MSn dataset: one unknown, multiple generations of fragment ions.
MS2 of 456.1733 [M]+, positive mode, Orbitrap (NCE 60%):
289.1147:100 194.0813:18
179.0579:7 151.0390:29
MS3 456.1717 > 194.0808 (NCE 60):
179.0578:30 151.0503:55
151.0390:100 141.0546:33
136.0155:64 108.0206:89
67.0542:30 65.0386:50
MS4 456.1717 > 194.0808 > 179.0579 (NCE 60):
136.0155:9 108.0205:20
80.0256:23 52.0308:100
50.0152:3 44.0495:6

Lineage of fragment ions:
C28H27NO3P+ -(C18H15P)-> C10H12NO3+ -(CH3)-> C9H9NO3+
{"formula": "C28H27NO3P+", "smiles": "COc1cc(C(=O)NCC[P+](c2ccccc2)(c2ccccc2)c2ccccc2)ccc1O"}
